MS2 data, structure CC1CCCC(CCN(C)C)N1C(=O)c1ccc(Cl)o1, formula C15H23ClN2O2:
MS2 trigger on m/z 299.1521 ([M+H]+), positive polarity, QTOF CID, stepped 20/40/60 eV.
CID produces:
mz,intensity,ion
72.985,4,C3H2Cl+
128.974,100,C5H2ClO2+
146.001,4,C5H5ClNO2+
226.063,31,C11H13ClNO2+
254.095,96,C13H17ClNO2+
299.153,55,C15H24ClN2O2+
